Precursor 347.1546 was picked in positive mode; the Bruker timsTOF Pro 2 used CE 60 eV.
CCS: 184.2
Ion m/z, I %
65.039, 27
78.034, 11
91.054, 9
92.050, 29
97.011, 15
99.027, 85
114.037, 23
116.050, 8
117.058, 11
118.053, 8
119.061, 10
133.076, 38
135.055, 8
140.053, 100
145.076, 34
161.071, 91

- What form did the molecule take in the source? [M+H]+
- Monoisotopic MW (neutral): 346.1463
- What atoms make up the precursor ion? C17H23N4O2S+
- Peak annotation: 161.071 C9H9N2O+, 145.076 C9H9N2+, 140.053 C7H10NS+, 133.076 C8H9N2+, 114.037 C5H8NS+
- Write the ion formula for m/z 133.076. C8H9N2+
- What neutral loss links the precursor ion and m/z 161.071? C8H14N2OS
- What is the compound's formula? C17H22N4O2S
- Double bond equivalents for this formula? 9
- What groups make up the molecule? amide, aniline nitrogen, pyridine, morpholine, thiazole
- Structure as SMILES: Cc1nc(C)c(C(C)NC(=O)c2cccnc2N2CCOCC2)s1
- Which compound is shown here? N-[1-(2,4-dimethyl-1,3-thiazol-5-yl)ethyl]-2-(morpholin-4-yl)pyridine-3-carboxamide
